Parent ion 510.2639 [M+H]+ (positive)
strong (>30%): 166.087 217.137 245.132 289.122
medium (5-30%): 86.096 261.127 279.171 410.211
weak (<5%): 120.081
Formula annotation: C25H39N3O6S. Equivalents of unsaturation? 8. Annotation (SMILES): CSCCC(NC(=O)OC(C)(C)C)C(=O)NC(CC(C)C)C(=O)NC(Cc1ccccc1)C(=O)O. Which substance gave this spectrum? Boc-Met-Leu-Phe-OH. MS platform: Orbitrap ID-X. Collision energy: NCE 15.
